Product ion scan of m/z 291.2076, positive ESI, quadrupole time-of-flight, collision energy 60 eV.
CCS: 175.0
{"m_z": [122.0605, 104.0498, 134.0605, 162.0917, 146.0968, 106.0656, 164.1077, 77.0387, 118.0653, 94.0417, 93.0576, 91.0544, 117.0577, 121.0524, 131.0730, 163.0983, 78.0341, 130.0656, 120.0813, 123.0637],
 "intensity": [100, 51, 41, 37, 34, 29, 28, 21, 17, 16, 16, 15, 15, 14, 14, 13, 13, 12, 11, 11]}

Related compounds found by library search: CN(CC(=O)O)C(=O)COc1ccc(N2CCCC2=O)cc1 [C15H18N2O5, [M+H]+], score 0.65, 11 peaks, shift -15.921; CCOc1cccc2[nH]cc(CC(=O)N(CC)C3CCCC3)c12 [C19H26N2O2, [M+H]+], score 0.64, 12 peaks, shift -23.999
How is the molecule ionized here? [M+H]+
Formula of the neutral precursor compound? C17H26N2O2
Annotate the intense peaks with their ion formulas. 134.0605 C8H8NO+, 122.0605 C7H8NO+, 104.0498 C7H6N+
RDBE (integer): 6
Which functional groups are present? amide, aniline nitrogen, benzene ring, pyrrolidine
Assigned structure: CCC(C)(C)NC(=O)COc1cccc(N2CCCC2)c1
